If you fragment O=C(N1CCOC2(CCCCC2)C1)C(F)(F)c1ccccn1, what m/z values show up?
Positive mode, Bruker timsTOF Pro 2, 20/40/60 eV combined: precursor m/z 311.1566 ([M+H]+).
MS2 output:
  67.0543 = 15 = C5H7+
  77.0386 = 6 = C6H5+
  78.0339 = 17 = C5H4N+
  91.0543 = 6 = C7H7+
  93.0701 = 11 = C7H9+
  95.0857 = 45 = C7H11+
  128.0312 = 85 = C6H4F2N+
  138.1283 = 25 = C9H16N+
  151.0669 = 10 = C8H8FN2+
  164.1076 = 14
  174.0370 = 7 = C7H6F2NO2+
  179.0624 = 9
  199.0684 = 100 = C9H9F2N2O+
  217.0790 = 79 = C9H11F2N2O2+
  293.1462 = 66 = C16H19F2N2O+
  311.1569 = 96 = C16H21F2N2O2+
